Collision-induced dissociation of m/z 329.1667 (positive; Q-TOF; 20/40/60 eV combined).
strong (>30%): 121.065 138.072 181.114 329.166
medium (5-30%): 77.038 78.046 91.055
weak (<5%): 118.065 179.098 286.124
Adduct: [M+H]+
Formula: C19H21FN2O2
Groups: amide, methoxy, aniline nitrogen, benzene ring, piperazine, aryl fluoride
Smiles: c1cc(OC)ccc1CC(=O)N1CCN(c2ccccc2F)CC1
